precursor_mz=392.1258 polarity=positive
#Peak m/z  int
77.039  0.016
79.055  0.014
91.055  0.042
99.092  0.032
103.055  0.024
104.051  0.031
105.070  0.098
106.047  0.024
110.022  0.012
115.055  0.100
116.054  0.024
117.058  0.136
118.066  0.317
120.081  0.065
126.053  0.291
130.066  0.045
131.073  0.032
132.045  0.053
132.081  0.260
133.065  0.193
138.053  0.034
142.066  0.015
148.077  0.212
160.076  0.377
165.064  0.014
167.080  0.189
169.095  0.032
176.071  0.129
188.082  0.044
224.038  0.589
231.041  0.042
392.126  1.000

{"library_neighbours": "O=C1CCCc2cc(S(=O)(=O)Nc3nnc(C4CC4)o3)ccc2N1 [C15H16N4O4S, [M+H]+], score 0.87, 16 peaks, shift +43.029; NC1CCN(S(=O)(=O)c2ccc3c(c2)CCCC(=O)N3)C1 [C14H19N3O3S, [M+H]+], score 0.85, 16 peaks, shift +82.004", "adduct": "[M+H]+", "neutral_mass": "391.1177", "candidate_formulas": "C12H22N7O4PS (-1.6 ppm), C16H20F3N3O3S (+2.0 ppm), C15H23Cl2F4N3 (-5.1 ppm), C10H21Cl2F2N9O (-7.4 ppm), C15H22ClN3O7 (+10.0 ppm); 139 CHNOPSFCl formulas within 10 ppm", "formula": "C16H20F3N3O3S", "fragments": "224.038 C10H10NO3S+; 160.076 C10H10NO+; 132.081 C9H10N+; 126.053 C4H7F3N+; 118.066 C8H8N+", "diagnostic_ions": "91.055 = benzyl/tropylium", "groups": "lactam, tertiary amine, sulfonamide, benzene ring, piperazine, trifluoromethyl", "smiles": "O=S(=O)(c1ccc2c(c1)CCCC(=O)N2)N1CCN(CC(F)(F)F)CC1", "instrument": "Bruker timsTOF Pro 2", "collision_energy": "stepped 20/40/60 eV", "ccs": "190.1"}
